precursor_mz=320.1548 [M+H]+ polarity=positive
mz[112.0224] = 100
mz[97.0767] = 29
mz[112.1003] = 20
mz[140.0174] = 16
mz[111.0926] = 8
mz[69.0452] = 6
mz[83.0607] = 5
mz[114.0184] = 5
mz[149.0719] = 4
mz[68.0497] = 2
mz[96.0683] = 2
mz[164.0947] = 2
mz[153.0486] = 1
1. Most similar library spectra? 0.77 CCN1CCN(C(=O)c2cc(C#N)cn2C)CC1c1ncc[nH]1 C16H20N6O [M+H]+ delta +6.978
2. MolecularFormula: C15H21N5OS
3. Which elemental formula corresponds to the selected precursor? C15H22N5OS+
4. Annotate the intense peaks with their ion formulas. 140.0174 C6H6NOS+; 112.1003 C6H12N2+; 112.0224 C5H6NS+; 111.0926 C6H11N2+; 97.0767 C5H9N2+
5. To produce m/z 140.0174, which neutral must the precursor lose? C9H16N4
6. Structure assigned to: 1-ethyl-4-(2-ethyl-1,3-thiazole-5-carbonyl)-2-(1H-imidazol-2-yl)piperazine
7. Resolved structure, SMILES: CCc1ncc(C(=O)N2CCN(CC)C(c3ncc[nH]3)C2)s1
8. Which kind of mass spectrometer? Bruker timsTOF Pro 2
9. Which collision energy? 60 eV
10. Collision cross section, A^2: 175.1
